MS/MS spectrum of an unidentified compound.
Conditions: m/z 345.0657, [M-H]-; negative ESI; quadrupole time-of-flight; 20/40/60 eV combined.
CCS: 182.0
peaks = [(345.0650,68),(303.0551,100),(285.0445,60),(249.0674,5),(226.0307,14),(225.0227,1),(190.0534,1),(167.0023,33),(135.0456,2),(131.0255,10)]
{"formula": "C17H15ClN2O4", "smiles": "COC(=O)c1cccc(C(=O)Nc2ccc(Cl)cc2NC(C)=O)c1", "name": "methyl 3-[(4-chloro-2-acetamidophenyl)carbamoyl]benzoate"}
